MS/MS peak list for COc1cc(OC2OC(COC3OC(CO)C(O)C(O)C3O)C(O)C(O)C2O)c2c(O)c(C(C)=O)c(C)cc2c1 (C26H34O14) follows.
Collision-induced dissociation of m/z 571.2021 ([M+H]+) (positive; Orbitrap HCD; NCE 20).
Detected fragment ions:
> 30 %: 247.0965 [C14H15O4+]	289.1071 [C16H17O5+]
5–30 %: 85.0283 [C4H5O2+]	143.1066	145.0495 [C6H9O4+]	259.0964 [C15H15O4+]	271.0966 [C16H15O4+]	313.1071 [C18H17O5+]	325.1069 [C19H17O5+]	355.1170 [C20H19O6+]	373.1278 [C20H21O7+]	391.1383 [C20H23O8+]
